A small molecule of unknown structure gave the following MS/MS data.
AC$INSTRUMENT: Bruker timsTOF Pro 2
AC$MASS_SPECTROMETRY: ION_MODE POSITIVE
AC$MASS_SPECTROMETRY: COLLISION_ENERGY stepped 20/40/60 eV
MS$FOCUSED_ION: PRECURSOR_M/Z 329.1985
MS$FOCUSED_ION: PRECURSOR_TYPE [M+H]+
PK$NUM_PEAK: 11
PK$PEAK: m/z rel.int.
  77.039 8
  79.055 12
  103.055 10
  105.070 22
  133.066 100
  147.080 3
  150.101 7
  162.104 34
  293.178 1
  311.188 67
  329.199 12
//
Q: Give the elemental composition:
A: C18H24N4O2
Q: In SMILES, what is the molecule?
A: Cc1nnc(C2CC(O)C(CNC(=O)c3ccc(CC)cc3)C2)[nH]1
